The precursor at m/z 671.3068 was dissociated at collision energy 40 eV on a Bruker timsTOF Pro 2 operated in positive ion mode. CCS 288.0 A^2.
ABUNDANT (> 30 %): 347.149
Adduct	[2M+Na]+
Formula	C18H20N4O2
Fragments	347.149 C18H20N4NaO2+
